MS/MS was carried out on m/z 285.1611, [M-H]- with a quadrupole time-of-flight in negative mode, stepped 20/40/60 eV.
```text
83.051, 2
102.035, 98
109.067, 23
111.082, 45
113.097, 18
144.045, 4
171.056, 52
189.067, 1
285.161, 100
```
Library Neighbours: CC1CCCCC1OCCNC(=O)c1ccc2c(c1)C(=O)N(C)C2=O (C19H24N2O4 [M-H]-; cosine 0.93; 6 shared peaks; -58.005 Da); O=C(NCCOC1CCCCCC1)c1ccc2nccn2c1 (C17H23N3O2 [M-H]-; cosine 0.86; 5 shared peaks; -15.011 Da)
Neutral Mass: 286.1681
Candidate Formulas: C17H22N2O2 (+0.9 ppm), C14H26ClF3 (+3.0 ppm), C12H22F4N2O (+5.4 ppm), C10H19FN8O (+6.3 ppm), C11H24F2N2O4 (-7.1 ppm); 16 CHNOPSFCl formulas within 10 ppm
Formula: C17H22N2O2
Smiles: CC1CCCCC1OCCNC(=O)c1ccc(C#N)cc1
